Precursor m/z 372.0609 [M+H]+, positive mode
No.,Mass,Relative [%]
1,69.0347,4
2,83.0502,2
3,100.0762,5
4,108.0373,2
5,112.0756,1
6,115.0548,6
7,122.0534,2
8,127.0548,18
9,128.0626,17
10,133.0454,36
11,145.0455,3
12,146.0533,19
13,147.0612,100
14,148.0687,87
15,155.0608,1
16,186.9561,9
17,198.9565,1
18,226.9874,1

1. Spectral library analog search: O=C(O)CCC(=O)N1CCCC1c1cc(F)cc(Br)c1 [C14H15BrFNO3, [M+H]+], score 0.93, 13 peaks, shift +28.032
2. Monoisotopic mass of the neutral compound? 371.0532
3. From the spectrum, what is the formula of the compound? C16H19BrFNO3
4. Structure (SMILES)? CC(CC(=O)O)CC(=O)N1CCCC1c1cc(F)cc(Br)c1
5. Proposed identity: 5-[2-(3-bromo-5-fluorophenyl)pyrrolidin-1-yl]-3-methyl-5-oxopentanoic acid
6. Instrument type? Bruker timsTOF Pro 2
7. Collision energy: 60 eV
8. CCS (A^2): 176.1
